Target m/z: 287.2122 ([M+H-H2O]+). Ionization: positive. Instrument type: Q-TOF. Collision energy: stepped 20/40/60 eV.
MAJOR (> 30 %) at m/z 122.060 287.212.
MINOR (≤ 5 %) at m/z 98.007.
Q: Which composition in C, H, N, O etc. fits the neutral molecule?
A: C18H28N2O2
Q: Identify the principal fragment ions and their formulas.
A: 122.060 C7H8NO+
Q: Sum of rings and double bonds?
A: 6
Q: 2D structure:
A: Cc1ccn(C)c1C(=O)N1CCCC1C1CCCCC1(C)O
Q: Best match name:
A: 2-[1-(1,3-dimethyl-1H-pyrrole-2-carbonyl)pyrrolidin-2-yl]-1-methylcyclohexan-1-ol
